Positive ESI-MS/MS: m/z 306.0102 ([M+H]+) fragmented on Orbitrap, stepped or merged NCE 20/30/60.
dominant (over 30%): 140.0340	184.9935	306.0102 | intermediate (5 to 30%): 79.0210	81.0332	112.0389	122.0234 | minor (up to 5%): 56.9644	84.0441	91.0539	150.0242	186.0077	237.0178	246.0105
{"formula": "C13H8ClN3O2S", "fragments": "184.9935 C7H6ClN2S+; 150.0242 C7H6N2S+; 122.0234 C6H4NO2+", "rdbe": "11", "smiles": "n1c(NC(=O)c2ccc[nH]c2=O)sc2cccc(Cl)c12"}
